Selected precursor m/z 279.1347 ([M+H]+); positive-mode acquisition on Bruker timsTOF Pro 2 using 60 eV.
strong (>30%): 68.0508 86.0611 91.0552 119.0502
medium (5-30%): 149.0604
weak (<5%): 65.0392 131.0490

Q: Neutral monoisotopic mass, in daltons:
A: 278.1267
Q: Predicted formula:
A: C14H18N2O4
Q: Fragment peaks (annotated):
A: 149.0604 C9H9O2+; 119.0502 C8H7O+; 91.0552 C7H7+; 86.0611 C4H8NO+; 68.0508 C4H6N+
Q: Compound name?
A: N-[2-(1,3-dioxaindan-5-yl)ethyl]-4-hydroxypyrrolidine-2-carboxamide
Q: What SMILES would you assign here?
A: O=C(NCCc1ccc2c(c1)OCO2)C1CC(O)CN1
